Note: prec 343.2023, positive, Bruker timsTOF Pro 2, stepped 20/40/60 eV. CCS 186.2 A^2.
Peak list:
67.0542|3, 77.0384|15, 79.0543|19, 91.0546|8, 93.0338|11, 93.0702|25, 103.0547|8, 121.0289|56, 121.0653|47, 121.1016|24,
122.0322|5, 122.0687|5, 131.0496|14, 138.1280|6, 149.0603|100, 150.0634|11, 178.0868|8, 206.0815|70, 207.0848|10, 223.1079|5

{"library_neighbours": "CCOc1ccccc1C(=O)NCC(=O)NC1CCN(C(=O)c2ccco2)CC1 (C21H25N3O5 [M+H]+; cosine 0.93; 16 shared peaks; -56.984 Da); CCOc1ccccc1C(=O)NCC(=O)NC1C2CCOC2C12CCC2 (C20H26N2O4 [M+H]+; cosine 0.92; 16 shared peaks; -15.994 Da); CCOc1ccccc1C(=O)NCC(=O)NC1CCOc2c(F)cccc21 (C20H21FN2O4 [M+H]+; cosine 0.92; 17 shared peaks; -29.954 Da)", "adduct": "[M+H]+", "formula": "C20H26N2O3", "rdbe": "9", "smiles": "CCOc1ccccc1C(=O)NCC(=O)N1CC2(CCC2)C1C1CC1"}
